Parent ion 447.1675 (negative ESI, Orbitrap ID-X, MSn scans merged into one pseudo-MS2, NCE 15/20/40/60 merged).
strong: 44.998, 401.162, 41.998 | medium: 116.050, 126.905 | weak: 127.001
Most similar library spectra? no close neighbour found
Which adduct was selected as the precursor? [M+HCOO]-
Formulas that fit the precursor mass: C23H22N4O3 (+0.3 ppm), C19H26F3N2O2P (+2.2 ppm), C13H28F2N6O2S2 (+2.4 ppm); 64 CHNOPSFCl formulas within 5 ppm
Elemental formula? C23H22N4O3
Annotated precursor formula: C24H23N4O5-
Main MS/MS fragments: 401.162 C23H21N4O3-; 41.998 CNO-
Report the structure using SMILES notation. NC(=O)c1cc(C(=O)N2CCOC3(CCc4ccccc43)C2)nn1-c1ccccc1
